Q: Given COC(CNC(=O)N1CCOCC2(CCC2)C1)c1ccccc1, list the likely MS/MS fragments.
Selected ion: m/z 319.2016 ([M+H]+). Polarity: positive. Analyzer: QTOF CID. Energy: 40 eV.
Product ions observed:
  70.030 / 5.4 = C3H4NO+
  74.061 / 4.8 = C3H8NO+
  77.039 / 5.8 = C6H5+
  79.055 / 32.0 = C6H7+
  81.071 / 100.0 = C6H9+
  88.040 / 17.8 = C3H6NO2+
  120.082 / 6.5 = C8H10N+
  142.123 / 32.9 = C8H16NO+
